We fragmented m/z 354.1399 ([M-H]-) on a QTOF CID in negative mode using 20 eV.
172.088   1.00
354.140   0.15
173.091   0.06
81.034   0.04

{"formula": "C18H21N5OS", "rdbe": "11", "smiles": "N(C(=O)Nc1ccnn1Cc1ccccc1)C(C)(CC)c1nccs1"}
